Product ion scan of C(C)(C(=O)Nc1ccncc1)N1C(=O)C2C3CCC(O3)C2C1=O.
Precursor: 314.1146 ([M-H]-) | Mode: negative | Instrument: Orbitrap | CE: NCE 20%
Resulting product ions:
Mass | 148.0400 | 166.0504 | 176.0711 | 190.0616 | 244.0721 | 258.0877 | 270.0879 | 296.1035 | 314.1142
RelativeIntensity | 3 | 8 | 4 | 3 | 11 | 50 | 30 | 97 | 100
annotation | C8H6NO2- | C8H8NO3- | C10H10NO2- | C9H8N3O2- | C12H10N3O3- | C13H12N3O3- | C14H12N3O3- | C16H14N3O3- | C16H16N3O4-
